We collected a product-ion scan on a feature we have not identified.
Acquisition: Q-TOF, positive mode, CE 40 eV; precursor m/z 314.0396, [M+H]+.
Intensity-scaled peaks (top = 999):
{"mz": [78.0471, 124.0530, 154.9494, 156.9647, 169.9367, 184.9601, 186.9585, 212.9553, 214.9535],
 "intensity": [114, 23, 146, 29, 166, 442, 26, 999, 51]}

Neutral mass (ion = [M+H]+): 314.0396 - 1.0073 = 313.0323 Da.
Elemental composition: C13H16BrNO3, +3.1 ppm, RDBE 6.
Sub-formulas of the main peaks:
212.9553 C8H6BrO2+, loss of C5H11NO
184.9601 C7H6BrO+, loss of C6H11NO2
169.9367 C6H3BrO+, loss of C7H14NO2
154.9494 C6H4Br+, loss of C7H13NO3
78.0471 C6H6+, loss of C7H11BrNO3
Rough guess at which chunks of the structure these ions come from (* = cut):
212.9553 *C(=O)c1cc(OC)ccc1Br
184.9601 *c1cc(OC)ccc1Br
169.9367 *Oc1ccc(Br)c(*)c1
154.9494 *c1ccc(Br)c(*)c1
The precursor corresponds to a C13H16BrNO3 species with structure COc1ccc(Br)c(C(=O)NC2CCOC2C)c1.
